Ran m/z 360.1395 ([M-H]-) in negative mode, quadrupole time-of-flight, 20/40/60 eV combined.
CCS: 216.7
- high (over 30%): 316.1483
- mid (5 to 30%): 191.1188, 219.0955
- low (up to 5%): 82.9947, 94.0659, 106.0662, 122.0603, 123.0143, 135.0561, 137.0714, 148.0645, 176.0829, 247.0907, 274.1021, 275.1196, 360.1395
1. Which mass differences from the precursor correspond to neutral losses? CO2 (carbon dioxide) to 316.1483
2. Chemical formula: C18H23N3O3S
3. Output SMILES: CC(C)c1noc(C23CCCC2CN(Cc2ccsc2C(=O)O)C3)n1
